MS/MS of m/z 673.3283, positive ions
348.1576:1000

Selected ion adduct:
[2M+Na]+
Deduce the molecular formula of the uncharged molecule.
C20H23NO3
Fragment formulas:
348.1576 C20H23NNaO3+
Which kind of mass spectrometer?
Bruker timsTOF Pro 2
Collision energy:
40 eV
CCS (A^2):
261.5
